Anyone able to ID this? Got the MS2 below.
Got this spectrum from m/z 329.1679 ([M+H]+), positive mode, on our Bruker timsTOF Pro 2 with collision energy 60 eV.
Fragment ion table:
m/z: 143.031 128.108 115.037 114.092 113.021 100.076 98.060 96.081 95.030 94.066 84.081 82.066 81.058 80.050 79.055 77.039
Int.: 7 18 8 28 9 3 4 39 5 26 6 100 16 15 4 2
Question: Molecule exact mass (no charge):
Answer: 328.1598
Question: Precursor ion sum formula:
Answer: C16H23F2N2O3+
Question: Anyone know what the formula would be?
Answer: C16H22F2N2O3
Question: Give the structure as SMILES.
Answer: COC1CC(CN(C)C(=O)COc2ccc(F)cc2F)N(C)C1
